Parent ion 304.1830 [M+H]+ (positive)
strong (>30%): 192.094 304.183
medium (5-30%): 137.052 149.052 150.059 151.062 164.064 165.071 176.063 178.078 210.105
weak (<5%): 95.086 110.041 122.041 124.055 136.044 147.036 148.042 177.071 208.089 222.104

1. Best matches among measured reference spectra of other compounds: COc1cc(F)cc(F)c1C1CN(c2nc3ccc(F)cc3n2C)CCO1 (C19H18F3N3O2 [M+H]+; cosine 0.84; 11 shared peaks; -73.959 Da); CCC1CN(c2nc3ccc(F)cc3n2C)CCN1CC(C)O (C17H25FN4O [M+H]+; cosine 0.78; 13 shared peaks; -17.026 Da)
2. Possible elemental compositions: C14H23F2N3O2 (-0.4 ppm), C16H27ClFNO (-2.6 ppm), C17H22FN3O (+3.4 ppm); 17 CHNOPSFCl formulas within 10 ppm
3. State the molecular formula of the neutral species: C17H22FN3O
4. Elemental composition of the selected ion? C17H23FN3O+
5. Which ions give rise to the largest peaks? 210.105 C10H13FN3O+, 192.094 C10H11FN3+, 164.064 C8H7FN3+, 150.059 C8H7FN2+, 149.052 C8H6FN2+
6. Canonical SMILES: C1CCCC12COCCN(c1nc3ccc(F)cc3n1C)C2
7. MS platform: Bruker timsTOF Pro 2
8. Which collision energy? 20/40/60 eV combined
